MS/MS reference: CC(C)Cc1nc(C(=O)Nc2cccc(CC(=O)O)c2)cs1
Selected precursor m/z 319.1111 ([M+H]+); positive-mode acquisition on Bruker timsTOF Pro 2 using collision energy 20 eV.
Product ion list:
| m/z | rel. int. |
|---|---|
| 106.0659 | 80 |
| 166.0327 | 60 |
| 168.0482 | 999 |
| 170.0451 | 57 |
| 186.0589 | 364 |
| 188.0550 | 23 |
| 273.1060 | 560 |
| 275.1050 | 40 |
| 301.1008 | 121 |
| 319.1114 | 383 |
CCS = 173.0
